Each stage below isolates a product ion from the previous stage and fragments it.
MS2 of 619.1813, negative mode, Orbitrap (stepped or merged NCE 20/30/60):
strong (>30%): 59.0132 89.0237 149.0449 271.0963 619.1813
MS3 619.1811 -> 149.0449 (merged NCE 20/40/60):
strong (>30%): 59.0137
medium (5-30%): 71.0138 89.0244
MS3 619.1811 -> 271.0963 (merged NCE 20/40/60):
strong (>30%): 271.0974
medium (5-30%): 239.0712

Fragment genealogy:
C27H36ClO14- -(C22H27ClO9)-> C5H9O5-
Note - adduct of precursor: [M+Cl]-. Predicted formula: C27H36O14. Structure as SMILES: COc1c2c(cc3oc(C)cc(=O)c13)OC(C(C)(C)OC1OC(COC3OCC(O)(CO)C3O)C(O)C(O)C1O)C2.
